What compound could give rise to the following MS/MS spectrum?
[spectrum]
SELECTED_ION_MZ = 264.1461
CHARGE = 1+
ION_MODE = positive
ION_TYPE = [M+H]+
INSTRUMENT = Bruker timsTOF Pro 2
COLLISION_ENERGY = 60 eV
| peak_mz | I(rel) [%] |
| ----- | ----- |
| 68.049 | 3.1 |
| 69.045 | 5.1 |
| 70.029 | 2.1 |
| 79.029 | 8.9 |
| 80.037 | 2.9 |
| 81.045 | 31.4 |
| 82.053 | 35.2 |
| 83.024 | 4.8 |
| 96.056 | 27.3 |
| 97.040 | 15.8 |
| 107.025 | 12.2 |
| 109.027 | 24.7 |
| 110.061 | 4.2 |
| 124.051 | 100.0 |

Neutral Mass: 263.1382
Precursor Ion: C12H18N5O2+
Fragments: 124.051 C5H6N3O+; 107.025 C5H3N2O+; 96.056 C4H6N3+; 83.024 C3H3N2O+; 82.053 C4H6N2+; 81.045 C4H5N2+; 79.029 C4H3N2+; 69.045 C3H5N2+
Formula: C12H17N5O2
Rdbe: 7
Groups: urea; pyrazole
Smiles: Cc1noc(C)c1CN(C)C(=O)Nc1cnn(C)c1
